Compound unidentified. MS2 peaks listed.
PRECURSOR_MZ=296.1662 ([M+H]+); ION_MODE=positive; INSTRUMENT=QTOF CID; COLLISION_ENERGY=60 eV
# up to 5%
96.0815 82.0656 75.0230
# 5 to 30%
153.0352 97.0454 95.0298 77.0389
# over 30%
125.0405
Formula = C16H22FNO3
Smiles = CCCC1(CO)CCN(Cc2ccc(C(=O)O)cc2F)C1
